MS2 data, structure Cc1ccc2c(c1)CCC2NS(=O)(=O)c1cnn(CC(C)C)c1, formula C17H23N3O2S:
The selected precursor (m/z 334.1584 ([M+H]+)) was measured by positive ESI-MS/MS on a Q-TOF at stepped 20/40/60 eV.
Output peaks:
334.1588:18 206.0777:5 204.0811:100 150.0150:3 148.0180:51 132.9873:2 131.0859:18 130.9913:40 116.0619:2 91.0543:4 83.0241:2 69.0446:6
